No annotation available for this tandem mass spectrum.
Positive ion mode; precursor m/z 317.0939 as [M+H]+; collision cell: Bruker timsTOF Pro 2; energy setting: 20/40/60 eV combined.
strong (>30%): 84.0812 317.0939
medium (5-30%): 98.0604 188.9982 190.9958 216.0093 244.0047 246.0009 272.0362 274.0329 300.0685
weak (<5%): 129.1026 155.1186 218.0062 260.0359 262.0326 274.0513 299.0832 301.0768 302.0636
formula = C13H18Cl2N4O
smiles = CCN1CCC1C(=O)NCCNc1ncc(Cl)cc1Cl
name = N-{2-[(3,5-dichloropyridin-2-yl)amino]ethyl}-1-ethylazetidine-2-carboxamide
